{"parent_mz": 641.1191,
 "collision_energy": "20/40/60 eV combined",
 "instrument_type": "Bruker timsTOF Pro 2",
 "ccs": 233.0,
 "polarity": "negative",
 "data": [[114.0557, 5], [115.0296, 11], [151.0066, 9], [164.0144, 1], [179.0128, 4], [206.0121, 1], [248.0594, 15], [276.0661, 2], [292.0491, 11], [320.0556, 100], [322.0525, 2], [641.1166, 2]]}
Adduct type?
[2M-H]-
Neutral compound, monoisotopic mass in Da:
321.0629
Formula, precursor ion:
C26H23Cl2N10O6-
Deduce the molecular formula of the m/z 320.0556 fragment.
C13H11ClN5O3-
State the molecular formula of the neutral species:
C13H12ClN5O3
Rings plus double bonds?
10
Please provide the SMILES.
O=C(O)C1CCN(C(=O)c2ccc(-n3cnnn3)cc2Cl)C1
Name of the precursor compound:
1-[2-chloro-4-(1H-1,2,3,4-tetrazol-1-yl)benzoyl]pyrrolidine-3-carboxylic acid
